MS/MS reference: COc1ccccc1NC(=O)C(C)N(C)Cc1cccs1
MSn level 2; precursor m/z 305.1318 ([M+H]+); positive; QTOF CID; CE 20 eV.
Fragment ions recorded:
97.0110:100[C5H5S+] 136.0762:5[C8H10NO+] 154.0691:34[C8H12NS+] 207.1142:2[C11H15N2O2+] 220.0795:6 221.1288:3[C12H17N2O2+] 305.1331:7[C16H21N2O2S+]
Ion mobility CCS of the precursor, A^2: 174.2
